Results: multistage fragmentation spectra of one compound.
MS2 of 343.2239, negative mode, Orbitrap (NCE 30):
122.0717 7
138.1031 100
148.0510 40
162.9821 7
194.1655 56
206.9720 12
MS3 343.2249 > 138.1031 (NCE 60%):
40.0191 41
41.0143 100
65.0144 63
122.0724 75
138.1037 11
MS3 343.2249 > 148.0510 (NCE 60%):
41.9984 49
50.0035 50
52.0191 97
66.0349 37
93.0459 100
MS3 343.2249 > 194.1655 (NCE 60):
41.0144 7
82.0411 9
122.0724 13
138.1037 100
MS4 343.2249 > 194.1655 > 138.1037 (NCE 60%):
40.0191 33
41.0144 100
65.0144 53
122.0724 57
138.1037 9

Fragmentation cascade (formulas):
C18H27N6O- -(C11H15N3O)-> C7H12N3-
C18H27N6O- -(C11H21N3)-> C7H6N3O-
C18H27N6O- -(C7H7N3O)-> C11H20N3- -(C4H8)-> C7H12N3-
{"adduct": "[M-H]-", "formula": "C18H28N6O", "smiles": "Cc1nccc(CNC(=O)Nc2cc(C(C)(C)C)nn2C(C)(C)C)n1"}
